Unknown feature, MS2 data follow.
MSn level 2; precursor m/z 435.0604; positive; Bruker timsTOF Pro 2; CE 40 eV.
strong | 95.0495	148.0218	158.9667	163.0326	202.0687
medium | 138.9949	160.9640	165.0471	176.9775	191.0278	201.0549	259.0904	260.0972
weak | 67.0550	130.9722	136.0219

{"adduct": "[M+H]+", "formula": "C20H19ClN2O3S2", "smiles": "O=C(NCc1nc2ccccc2s1)C1(S(=O)(=O)c2ccc(Cl)cc2)CCCC1"}
